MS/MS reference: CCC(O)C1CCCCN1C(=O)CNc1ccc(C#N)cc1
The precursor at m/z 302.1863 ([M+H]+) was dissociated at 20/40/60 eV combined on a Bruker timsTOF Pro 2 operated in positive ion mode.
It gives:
m/z  Relative %  Ion
77.0391  3  C6H5+
84.0815  5  C5H10N+
97.0886  2  C6H11N+
98.0969  5  C6H12N+
102.0345  9  C7H4N+
104.0502  11  C7H6N+
109.1018  3  C8H13+
126.1286  58  C8H16N+
131.0614  100  C8H7N2+
144.1393  43  C8H18NO+
154.1234  5  C9H16NO+
284.1766  35  C17H22N3O+
302.1863  10  C17H24N3O2+
